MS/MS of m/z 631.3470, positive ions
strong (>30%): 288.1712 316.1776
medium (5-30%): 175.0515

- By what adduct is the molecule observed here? [2M+H]+
- Monoisotopic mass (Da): 315.1695
- what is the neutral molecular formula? C16H21N5O2
- Suggested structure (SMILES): COc1ccc(C(=O)N2C(C)CCCC2C)cc1-n1cnnn1
- So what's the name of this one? 1-[4-methoxy-3-(1H-1,2,3,4-tetrazol-1-yl)benzoyl]-2,6-dimethylpiperidine
- Which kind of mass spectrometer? Bruker timsTOF Pro 2
- Energy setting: 20 eV
- CCS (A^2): 248.6
